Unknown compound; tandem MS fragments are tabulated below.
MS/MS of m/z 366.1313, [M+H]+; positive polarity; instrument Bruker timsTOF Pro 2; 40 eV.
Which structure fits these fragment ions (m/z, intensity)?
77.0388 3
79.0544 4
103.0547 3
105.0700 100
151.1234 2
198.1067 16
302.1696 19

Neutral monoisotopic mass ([M+H]+): 366.1313 - 1.0073 = 365.1240 Da
96 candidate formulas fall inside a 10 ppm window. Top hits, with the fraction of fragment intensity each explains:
C14H24FN3O3S2 -0.8 ppm, 100%
C15H28NO3PS2 -2.2 ppm, 100%
C17H23N3O2S2 +2.3 ppm, 100%
Equal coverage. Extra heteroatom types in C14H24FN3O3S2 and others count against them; C17H23N3O2S2 stands (+2.3 ppm, RDBE 8).
Fragments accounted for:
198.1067 C9H16N3S+, loss of C8H8O2S
105.0700 C8H9+, loss of C9H15N3O2S2
103.0547 C8H7+, loss of C9H17N3O2S2
79.0544 C6H7+, loss of C11H17N3O2S2
77.0388 C6H5+, loss of C11H19N3O2S2; phenyl
Portions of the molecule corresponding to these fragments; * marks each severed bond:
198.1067 *Nc1nnc(CC2CCCCC2)s1
105.0700 *Cc1ccccc1C
103.0547 *Cc1ccccc1C
79.0544 *c1ccccc1*
It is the C17H23N3O2S2 compound drawn as Cc1ccccc1CS(=O)(=O)Nc1nnc(CC2CCCCC2)s1.
Isomers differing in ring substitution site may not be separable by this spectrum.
